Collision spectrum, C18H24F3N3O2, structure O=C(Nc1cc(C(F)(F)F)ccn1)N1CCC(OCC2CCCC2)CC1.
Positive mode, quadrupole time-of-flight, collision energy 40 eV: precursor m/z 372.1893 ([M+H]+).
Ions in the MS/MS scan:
83.087 / 4
84.082 / 49
128.071 / 13
146.022 / 8
184.170 / 4
189.028 / 100
272.101 / 3
CCS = 194.2
